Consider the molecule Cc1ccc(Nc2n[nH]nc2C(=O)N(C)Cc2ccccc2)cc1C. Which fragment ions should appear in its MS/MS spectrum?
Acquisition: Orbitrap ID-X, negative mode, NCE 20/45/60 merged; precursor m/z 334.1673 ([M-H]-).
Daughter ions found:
41.003=0.022 C2HO-|42.009=0.034|120.081=0.049 C8H10N-|130.066=0.045 C9H8N-|
145.076=0.389|184.063=0.026|185.071=0.043|334.167=1.000 C19H20N5O-
